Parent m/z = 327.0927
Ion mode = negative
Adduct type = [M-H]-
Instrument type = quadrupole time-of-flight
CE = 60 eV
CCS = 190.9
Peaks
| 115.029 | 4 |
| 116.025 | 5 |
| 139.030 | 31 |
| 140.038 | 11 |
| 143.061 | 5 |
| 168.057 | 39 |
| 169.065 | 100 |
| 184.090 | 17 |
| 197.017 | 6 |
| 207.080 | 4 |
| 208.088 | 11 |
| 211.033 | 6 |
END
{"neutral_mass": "328.0994", "precursor_ion": "C16H15N4O2S-", "fragments": "184.090 C11H10N3-; 168.057 C10H6N3-; 139.030 C9H3N2-", "formula": "C16H16N4O2S", "rdbe": "11", "groups": "carboxylic acid, pyridine, pyrazole, thiazole", "name": "6-[2-(5-methyl-1,3-thiazol-2-yl)ethenyl]-1-(propan-2-yl)-1H-pyrazolo[3,4-b]pyridine-4-carboxylic acid", "smiles": "Cc1cnc(C=Cc2cc(C(=O)O)c3cnn(C(C)C)c3n2)s1"}
